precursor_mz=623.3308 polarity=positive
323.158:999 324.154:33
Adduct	[2M+Na]+
Formula	C15H20N6O
Instrument	Bruker timsTOF Pro 2
Collision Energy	60 eV
Ccs	238.5
